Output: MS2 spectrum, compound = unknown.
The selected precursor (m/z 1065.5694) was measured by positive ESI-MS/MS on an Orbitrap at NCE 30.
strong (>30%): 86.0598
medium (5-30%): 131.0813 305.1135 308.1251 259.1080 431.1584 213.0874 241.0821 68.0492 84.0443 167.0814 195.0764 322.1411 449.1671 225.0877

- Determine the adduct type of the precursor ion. [M+H]+
- Annotated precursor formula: C50H81N8O17+
- Predicted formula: C50H80N8O17
- Index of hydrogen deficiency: 15
- What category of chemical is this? Organic acids and derivatives > Carboxylic acids and derivatives > Amino acids, peptides, and analogues
- NP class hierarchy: Amino acids and Peptides; Oligopeptides
- functional_groups: amide, lactam, phenol, alcohol, benzene ring, pyrrolidine, long alkyl chain
- What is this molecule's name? Pneumocandin B0
- Report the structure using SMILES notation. N1C(=O)C2CC(O)CN2C(=O)C(C(C)O)NC(=O)C(NC(=O)CCCCCCCCC(C)CC(C)CC)CC(O)C(O)NC(=O)C2C(O)CCN2C(=O)C(C(O)CC(N)=O)NC(=O)C1C(O)C(O)c1ccc(O)cc1
- Producing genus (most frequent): Glarea
